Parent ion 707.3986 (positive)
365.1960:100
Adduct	[2M+Na]+
Formula	C19H26N4O2
Instrument	Bruker timsTOF Pro 2
Collision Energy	20 eV
Ccs	275.1
